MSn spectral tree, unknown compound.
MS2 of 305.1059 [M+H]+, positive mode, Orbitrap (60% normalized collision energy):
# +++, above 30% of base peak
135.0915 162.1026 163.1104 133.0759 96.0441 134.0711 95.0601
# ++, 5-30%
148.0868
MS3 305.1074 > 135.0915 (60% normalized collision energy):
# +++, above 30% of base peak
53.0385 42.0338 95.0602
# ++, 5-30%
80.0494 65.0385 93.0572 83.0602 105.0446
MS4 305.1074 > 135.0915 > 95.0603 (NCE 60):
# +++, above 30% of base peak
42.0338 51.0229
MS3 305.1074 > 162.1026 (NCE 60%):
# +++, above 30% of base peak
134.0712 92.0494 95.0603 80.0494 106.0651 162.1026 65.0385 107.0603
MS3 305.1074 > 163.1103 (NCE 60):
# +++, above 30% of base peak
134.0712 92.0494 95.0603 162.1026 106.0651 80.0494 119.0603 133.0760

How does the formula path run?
C14H17N4O2S+ -(C6H6N2O2S)-> C8H11N2+ -(C3H4)-> C5H7N2+
C14H17N4O2S+ -(C5H5NO2S)-> C9H12N3+
C14H17N4O2S+ -(C5H4NO2S)-> C9H13N3+
{"formula": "C14H16N4O2S", "smiles": "Cn1cc(C2=CCCN(S(=O)(=O)c3ccccn3)C2)cn1"}
